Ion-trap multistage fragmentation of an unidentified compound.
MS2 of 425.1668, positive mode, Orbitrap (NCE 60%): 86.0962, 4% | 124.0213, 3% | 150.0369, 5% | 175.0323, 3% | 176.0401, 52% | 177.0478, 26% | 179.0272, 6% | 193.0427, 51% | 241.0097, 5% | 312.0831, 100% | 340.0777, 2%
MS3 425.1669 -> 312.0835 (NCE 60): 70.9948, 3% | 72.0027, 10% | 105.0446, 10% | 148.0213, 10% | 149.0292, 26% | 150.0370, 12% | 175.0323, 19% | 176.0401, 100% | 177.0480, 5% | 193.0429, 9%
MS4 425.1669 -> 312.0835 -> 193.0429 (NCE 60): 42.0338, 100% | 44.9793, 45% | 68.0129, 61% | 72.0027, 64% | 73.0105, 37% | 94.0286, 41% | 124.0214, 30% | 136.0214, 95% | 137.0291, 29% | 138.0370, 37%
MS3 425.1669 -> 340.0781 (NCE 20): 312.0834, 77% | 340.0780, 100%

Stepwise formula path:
C19H29N4O3S2+ -(C6H11NO)-> C13H18N3O2S2+ -(C4H9NOS)-> C9H9N2OS+
C19H29N4O3S2+ -(C5H11N)-> C14H18N3O3S2+
{"adduct": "[M+H]+", "formula": "C19H28N4O3S2", "smiles": "CCCN(C)S(=O)(=O)c1cc(-c2nc(C)cs2)n(CC(=O)N2CCCCC2)c1", "name": "N-METHYL-5-(4-METHYL-1,3-THIAZOL-2-YL)-1-[2-OXO-2-(PIPERIDIN-1-YL)ETHYL]-N-PROPYL-1H-PYRROLE-3-SULFONAMIDE"}
